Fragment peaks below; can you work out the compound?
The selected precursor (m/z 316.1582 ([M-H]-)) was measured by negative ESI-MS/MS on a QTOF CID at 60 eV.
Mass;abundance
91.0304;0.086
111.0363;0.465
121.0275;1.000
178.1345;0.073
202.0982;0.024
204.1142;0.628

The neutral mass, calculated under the [M-H]- assumption, is 316.1582 + 1.0073 = 317.1655 Da.
26 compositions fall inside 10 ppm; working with C16H20FN5O (+0.9 ppm; RDBE 9).
So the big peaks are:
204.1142 C11H14N3O-, loss of C5H5FN2
178.1345 C10H16N3-, loss of C6H3FN2O
121.0275 C5H3N3O-, loss of C11H16FN2
111.0363 C5H4FN2-, loss of C11H15N3O
91.0304 C5H3N2-, loss of C11H16FN3O
Identified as n1ccc(NC(=O)Nc2cc(CC3CCCCC3)n[nH]2)c(F)c1 (molecular formula C16H20FN5O).
